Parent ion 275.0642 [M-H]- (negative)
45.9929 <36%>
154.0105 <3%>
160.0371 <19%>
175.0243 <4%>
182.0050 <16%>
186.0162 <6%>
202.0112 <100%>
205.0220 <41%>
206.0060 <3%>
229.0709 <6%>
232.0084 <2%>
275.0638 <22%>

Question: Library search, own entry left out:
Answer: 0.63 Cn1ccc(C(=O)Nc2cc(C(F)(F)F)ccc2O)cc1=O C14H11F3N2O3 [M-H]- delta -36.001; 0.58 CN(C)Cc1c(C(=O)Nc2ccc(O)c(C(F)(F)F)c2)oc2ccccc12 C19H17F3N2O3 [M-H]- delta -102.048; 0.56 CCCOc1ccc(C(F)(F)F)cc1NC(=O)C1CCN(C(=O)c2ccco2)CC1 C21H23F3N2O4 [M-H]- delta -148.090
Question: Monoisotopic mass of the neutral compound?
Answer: 276.0722
Question: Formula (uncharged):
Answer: C11H11F3N2O3
Question: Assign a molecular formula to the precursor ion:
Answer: C11H10F3N2O3-
Question: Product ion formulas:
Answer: 229.0709 C11H10F3NO-, 160.0371 C7H5F3N-, 45.9929 NO2-
Question: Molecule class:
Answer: Benzene and substituted derivatives / Trifluoromethylbenzenes
Question: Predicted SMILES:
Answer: CC(C)C(=O)Nc1ccc([N+](=O)[O-])c(C(F)(F)F)c1
Question: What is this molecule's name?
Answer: flutamide
Question: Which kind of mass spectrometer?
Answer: Orbitrap ID-X
Question: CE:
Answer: 45% (normalized)
